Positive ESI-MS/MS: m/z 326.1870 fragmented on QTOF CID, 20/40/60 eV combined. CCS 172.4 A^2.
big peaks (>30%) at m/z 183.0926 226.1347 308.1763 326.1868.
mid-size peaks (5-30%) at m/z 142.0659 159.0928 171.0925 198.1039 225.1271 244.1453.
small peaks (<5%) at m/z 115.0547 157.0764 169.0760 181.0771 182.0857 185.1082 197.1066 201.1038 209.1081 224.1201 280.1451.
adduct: [M+H]+
formula: C19H23N3O2
groups: amide; alcohol; aniline nitrogen; benzene ring; pyridine; piperazine
smiles: O=C(C1CCC1)N1CCN(c2nc3ccccc3cc2CO)CC1
name: [2-(4-cyclobutanecarbonylpiperazin-1-yl)quinolin-3-yl]methanol
